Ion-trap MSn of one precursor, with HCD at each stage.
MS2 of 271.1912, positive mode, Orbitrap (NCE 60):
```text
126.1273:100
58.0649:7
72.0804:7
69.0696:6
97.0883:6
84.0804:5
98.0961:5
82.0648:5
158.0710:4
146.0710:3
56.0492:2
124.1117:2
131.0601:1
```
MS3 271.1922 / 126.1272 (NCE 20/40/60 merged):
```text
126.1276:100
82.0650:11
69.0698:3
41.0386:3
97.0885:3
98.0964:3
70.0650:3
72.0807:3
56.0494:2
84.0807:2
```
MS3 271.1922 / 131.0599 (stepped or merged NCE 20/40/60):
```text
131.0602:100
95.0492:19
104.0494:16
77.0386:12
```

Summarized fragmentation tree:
C16H23N4+, minus C8H7N3 gives C8H16N+
C16H23N4+, minus C8H16N2 gives C8H7N2+
Which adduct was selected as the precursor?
[M+H]+
Assigned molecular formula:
C16H22N4
Connectivity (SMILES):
CCN1CCC(CNc2ncnc3ccccc23)CC1
